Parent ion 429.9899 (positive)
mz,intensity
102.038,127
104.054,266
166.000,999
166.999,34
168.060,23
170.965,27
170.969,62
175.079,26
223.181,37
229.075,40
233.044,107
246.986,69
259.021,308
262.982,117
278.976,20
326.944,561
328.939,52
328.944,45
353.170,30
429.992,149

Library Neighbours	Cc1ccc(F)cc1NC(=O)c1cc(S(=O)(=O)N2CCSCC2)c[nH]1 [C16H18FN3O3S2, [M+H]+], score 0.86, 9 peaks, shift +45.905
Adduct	[M+H]+
Formula	C15H16BrN3O3S2
Fragments	326.944 C11H8BrN2O3S+; 259.021 C9H11N2O3S2+; 166.000 C4H8NO2S2+
Rdbe	9
Name	N-(4-bromophenyl)-4-(thiomorpholine-4-sulfonyl)-1H-pyrrole-2-carboxamide
Smiles	O=C(Nc1ccc(Br)cc1)c1cc(S(=O)(=O)N2CCSCC2)c[nH]1
Instrument	Bruker timsTOF Pro 2
Collision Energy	20 eV
Ccs	203.1
